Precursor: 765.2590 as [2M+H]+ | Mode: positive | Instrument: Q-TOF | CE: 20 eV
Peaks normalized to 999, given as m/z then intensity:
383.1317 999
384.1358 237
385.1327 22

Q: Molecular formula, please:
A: C17H17F3N4O3
Q: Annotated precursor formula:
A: C34H35F6N8O6+
